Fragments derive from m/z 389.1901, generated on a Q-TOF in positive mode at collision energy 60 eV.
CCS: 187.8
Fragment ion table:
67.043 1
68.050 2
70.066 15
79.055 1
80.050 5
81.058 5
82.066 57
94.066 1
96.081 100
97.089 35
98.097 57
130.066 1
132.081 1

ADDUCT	[M+H]+
FORMULA	C21H28N2O3S
NAME	2-methoxy-3,5-dimethyl-N-(1-methylpiperidin-4-yl)-N-phenylbenzene-1-sulfonamide
SMILES	c1c(C)cc(S(=O)(=O)N(c2ccccc2)C2CCN(C)CC2)c(OC)c1C
